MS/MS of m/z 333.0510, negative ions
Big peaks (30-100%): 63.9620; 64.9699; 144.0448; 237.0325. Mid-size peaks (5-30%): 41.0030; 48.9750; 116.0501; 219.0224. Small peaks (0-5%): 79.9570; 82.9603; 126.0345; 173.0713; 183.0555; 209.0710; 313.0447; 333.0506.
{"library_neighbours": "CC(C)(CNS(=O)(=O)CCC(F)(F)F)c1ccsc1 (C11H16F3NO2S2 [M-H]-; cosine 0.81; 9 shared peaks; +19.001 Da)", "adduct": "[M-H]-", "formula": "C13H13F3N2O3S", "groups": "sulfonamide, pyridine, furan, trifluoromethyl", "smiles": "O=S(=O)(CCC(F)(F)F)NCc1cncc(-c2ccco2)c1", "instrument": "Orbitrap ID-X, MSn scans merged into one pseudo-MS2", "collision_energy": "merged NCE 15/20/40/60"}
